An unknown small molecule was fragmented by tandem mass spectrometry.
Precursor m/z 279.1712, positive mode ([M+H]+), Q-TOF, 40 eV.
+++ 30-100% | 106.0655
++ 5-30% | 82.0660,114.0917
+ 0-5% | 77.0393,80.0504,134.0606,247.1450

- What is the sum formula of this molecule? C15H22N2O3
- Identify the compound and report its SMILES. COCC1CC(OC)CN1C(=O)CCc1ccncc1
